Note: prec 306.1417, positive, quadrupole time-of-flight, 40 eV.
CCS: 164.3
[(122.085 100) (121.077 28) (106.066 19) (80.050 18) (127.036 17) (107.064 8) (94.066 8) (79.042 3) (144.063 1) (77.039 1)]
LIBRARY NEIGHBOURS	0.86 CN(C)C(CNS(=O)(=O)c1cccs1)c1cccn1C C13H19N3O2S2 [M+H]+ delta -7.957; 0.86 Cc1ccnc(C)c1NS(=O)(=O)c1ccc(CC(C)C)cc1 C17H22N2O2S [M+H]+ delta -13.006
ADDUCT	[M+H]+
FORMULA	C16H17F2N3O
NAME	N-[(3,5-difluorophenyl)methyl]-2-{[1-(pyridin-4-yl)ethyl]amino}acetamide
SMILES	CC(NCC(=O)NCc1cc(F)cc(F)c1)c1ccncc1
